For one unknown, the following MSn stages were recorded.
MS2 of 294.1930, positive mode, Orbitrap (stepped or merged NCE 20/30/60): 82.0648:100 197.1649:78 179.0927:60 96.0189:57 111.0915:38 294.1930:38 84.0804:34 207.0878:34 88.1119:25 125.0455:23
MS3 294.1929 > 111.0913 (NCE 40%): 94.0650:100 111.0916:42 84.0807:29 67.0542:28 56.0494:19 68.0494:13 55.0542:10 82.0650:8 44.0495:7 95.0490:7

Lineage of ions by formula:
C14H24N5O2+ -(C8H13N3O2)-> C6H11N2+
{"adduct": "[M+H]+", "formula": "C14H23N5O2", "smiles": "CC(C)C(C)NC(=O)C1CCN(C(=O)c2cn[nH]n2)CC1"}
